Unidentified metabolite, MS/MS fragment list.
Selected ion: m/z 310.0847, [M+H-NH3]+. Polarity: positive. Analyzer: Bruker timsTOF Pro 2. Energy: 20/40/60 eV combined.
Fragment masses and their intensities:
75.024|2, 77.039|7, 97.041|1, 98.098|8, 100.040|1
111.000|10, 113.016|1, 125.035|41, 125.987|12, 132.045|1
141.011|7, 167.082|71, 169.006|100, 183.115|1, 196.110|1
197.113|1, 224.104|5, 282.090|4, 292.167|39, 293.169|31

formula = C15H19ClN2O4
smiles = COCC1(C(N)=O)CCCN1C(=O)c1ccc(OC)c(Cl)c1
name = 1-(3-chloro-4-methoxybenzoyl)-2-(methoxymethyl)pyrrolidine-2-carboxamide
